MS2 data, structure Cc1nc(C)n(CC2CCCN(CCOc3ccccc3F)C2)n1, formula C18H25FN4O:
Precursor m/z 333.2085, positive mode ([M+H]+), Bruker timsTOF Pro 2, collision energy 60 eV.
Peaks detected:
# s, > 30 %
82.065 136.087 139.056 182.098 96.081 110.097
# m, 5–30 %
109.045 91.054
CCS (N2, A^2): 178.5
